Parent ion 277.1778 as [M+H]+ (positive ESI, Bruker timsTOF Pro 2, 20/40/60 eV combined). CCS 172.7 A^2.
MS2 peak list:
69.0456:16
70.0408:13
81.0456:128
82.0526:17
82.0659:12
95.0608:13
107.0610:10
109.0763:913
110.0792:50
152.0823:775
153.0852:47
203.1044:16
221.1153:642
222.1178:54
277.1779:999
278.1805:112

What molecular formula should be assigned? C13H20N6O. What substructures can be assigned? amide; imidazole. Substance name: 1-tert-butyl-N-[3-(1H-imidazol-2-yl)propyl]-1H-1,2,4-triazole-3-carboxamide. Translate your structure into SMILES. CC(C)(C)n1cnc(C(=O)NCCCc2ncc[nH]2)n1.
